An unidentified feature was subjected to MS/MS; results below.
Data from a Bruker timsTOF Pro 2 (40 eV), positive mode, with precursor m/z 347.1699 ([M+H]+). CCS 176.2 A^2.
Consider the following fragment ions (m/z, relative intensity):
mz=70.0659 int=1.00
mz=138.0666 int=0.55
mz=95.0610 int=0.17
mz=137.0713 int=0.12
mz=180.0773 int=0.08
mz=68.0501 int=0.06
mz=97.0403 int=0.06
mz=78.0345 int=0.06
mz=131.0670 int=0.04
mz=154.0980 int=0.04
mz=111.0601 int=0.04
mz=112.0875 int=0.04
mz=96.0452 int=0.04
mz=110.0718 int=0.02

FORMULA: C15H21F3N4O2
SMILES: Cc1nc(C2CCCN2C(=O)NC(C2CCCC2)C(F)(F)F)no1
